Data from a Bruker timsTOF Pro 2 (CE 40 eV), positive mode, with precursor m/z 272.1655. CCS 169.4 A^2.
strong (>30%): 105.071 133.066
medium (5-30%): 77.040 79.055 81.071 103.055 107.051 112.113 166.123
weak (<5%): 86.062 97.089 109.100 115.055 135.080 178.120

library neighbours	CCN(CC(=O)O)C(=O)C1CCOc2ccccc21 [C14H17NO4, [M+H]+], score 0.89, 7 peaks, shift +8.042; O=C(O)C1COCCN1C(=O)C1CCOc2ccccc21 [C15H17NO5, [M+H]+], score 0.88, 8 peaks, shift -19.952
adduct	[M+H-H2O]+
neutral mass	289.1678
formula	C17H23NO3
fragments	133.066 C9H9O+, 112.113 C7H14N+, 105.071 C8H9+, 81.071 C6H9+, 79.055 C6H7+
diagnostic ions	77.040 = phenyl
groups	amide; alcohol; benzene ring
smiles	CN(CC1(O)CCCC1)C(=O)C1CCc2ccccc2O1
